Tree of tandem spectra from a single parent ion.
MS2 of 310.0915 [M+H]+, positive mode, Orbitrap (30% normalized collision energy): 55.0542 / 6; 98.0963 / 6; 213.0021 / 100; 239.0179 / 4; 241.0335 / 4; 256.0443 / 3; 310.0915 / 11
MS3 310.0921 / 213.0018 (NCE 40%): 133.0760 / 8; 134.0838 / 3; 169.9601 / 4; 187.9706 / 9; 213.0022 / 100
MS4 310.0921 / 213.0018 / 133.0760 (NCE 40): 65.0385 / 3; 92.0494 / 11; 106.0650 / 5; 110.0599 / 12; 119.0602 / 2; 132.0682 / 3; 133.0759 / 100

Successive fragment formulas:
C14H21BrN3+, minus C6H11N gives C8H10BrN2+, minus BrH gives C8H9N2+
FORMULA	C14H20BrN3
SMILES	Cc1nc(N2CCN(CC3CC3)CC2)ccc1Br
